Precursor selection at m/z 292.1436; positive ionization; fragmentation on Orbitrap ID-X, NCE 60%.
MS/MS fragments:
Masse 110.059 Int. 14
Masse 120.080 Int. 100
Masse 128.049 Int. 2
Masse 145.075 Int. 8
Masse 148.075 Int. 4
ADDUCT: [M+H]+
CANDIDATE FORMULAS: C8H15F2N9O (-1.5 ppm), C10H18F5N3O (-2.3 ppm), C18H17N3O (-2.9 ppm); 10 CHNOPSFCl formulas within 5 ppm
FORMULA: C18H17N3O
FRAGMENTS: 148.075 C9H10NO+; 145.075 C9H9N2+; 120.080 C8H10N+
SMILES: O=C(CCCc1ccccn1)Nc1cnc2ccccc2c1
